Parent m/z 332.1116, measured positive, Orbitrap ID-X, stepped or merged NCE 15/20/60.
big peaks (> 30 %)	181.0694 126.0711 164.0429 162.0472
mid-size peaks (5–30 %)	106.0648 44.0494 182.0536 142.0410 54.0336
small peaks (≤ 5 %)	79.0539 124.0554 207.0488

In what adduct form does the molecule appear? [M+H]+. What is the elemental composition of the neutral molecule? C13H13F4N5O. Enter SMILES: Cc1cccc(NC(=O)NC(C)c2nc(C(F)(F)F)n[nH]2)c1F.
